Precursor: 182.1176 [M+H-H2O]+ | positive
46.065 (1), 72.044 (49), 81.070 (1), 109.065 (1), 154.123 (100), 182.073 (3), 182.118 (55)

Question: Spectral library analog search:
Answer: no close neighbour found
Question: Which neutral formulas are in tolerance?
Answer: C10H17NO3 (+0.2 ppm)
Question: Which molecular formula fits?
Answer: C10H17NO3
Question: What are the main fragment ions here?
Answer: 154.123 C9H16NO+; 72.044 C3H6NO+
Question: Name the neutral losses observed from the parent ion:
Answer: CO (carbon monoxide) to 154.123
Question: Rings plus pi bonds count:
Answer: 3
Question: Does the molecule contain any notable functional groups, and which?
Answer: carboxylic acid; amide
Question: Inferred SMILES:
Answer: CN(C)C(=O)C1CCC(C(=O)O)CC1
Question: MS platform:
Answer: Orbitrap ID-X
Question: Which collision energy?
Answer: NCE 20
